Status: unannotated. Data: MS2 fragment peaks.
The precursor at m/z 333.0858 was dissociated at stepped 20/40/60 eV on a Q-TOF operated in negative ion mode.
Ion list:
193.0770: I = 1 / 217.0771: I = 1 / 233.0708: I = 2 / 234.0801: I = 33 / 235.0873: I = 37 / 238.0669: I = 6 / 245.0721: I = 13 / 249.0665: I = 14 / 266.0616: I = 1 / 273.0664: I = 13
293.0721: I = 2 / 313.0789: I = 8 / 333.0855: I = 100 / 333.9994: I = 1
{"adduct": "[M-H]-", "formula": "C17H13F3N2O2", "smiles": "O=c1[nH]c(COCC(F)(F)F)nc2ccc(-c3ccccc3)cc12"}
